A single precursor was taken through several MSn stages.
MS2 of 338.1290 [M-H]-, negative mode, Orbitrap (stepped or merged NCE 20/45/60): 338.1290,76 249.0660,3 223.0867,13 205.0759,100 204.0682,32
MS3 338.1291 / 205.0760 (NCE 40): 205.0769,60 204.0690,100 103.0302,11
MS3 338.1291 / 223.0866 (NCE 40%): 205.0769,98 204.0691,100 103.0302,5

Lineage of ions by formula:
C22H16N3O-, minus C8H7NO gives C14H9N2-
Composition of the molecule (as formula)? C22H17N3O
Predicted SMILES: Cc1cccc(NC(=O)c2cc(-c3ccncc3)nc3ccccc23)c1
